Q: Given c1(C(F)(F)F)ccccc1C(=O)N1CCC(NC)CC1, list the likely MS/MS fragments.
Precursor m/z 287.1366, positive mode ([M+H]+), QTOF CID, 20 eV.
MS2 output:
[173.021, 71] C8H4F3O+, [182.041, 4] C9H6F2NO+, [236.089, 21] C13H12F2NO+, [244.095, 6] C12H13F3NO+, [247.125, 7] C14H16FN2O+
[256.095, 45] C13H13F3NO+, [267.131, 4] C14H17F2N2O+, [287.137, 100] C14H18F3N2O+
